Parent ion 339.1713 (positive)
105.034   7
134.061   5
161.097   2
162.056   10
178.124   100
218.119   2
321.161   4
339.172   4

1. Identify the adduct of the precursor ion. [M+H]+
2. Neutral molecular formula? C20H22N2O3
3. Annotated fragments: 178.124 C11H16NO+; 162.056 C9H8NO2+; 105.034 C7H5O+
4. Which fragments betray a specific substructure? 105.034 = benzoyl
5. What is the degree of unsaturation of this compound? 11
6. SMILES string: COc1ccc(C2CCN(C(=O)CNC(=O)c3ccccc3)C2)cc1
7. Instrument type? Bruker timsTOF Pro 2
8. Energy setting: 20 eV
9. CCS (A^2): 188.0
